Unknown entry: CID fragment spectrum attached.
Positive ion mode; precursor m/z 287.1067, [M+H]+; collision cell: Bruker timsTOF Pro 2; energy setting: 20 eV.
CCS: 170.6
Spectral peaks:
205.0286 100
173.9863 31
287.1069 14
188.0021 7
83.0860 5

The [M+H]+ assignment implies a neutral mass of 287.1067 - 1.0073 = 286.0994 Da.
Of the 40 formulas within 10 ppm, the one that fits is C12H18N2O4S (+2.4 ppm, RDBE 5).
Proposed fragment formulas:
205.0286 C6H9N2O4S+, loss of C6H10
188.0021 C6H6NO4S+, loss of C6H13N
173.9863 C5H4NO4S+, loss of C7H15N
83.0860 C6H11+, loss of C6H8N2O4S
Substructures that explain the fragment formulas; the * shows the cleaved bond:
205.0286 *NC(=O)c1ccc(S(=O)(=O)NC)o1
188.0021 *C(=O)c1ccc(S(=O)(=O)NC)o1
83.0860 *CC1(C)CCC1
The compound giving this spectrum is N-[(1-methylcyclobutyl)methyl]-5-(methylsulfamoyl)furan-2-carboxamide, C12H18N2O4S, SMILES CNS(=O)(=O)c1ccc(C(=O)NCC2(C)CCC2)o1.
